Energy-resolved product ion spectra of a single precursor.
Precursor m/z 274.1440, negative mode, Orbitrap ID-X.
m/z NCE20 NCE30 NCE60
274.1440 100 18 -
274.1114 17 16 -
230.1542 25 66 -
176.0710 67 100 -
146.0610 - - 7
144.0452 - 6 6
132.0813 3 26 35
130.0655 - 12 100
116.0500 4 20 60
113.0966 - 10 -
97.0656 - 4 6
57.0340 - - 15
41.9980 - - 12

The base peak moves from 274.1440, C16H20NO3-, at the lowest energy to 130.0655, C9H8N-, at the highest.
1. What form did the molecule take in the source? [M-H]-
2. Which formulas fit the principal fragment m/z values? 230.1542 C15H20NO-; 176.0710 C10H10NO2-; 132.0813 C9H10N-; 130.0655 C9H8N-; 116.0500 C8H6N-; 113.0966 C7H13O-; 57.0340 C3H5O-; 41.9980 CNO-
3. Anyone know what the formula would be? C16H21NO3
4. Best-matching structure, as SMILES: c12ccccc1N(C(=O)CC(C)(C)C)CC2CC(=O)O
